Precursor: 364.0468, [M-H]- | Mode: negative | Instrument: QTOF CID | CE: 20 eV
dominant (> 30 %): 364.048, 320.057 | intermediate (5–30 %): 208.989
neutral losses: CO2 (carbon dioxide) to 320.057
formula: C14H14F3NO5S
smiles: c1(S(=O)(=O)C(F)(F)F)ccc(C(=O)N2CCCC(C(=O)O)C2)cc1
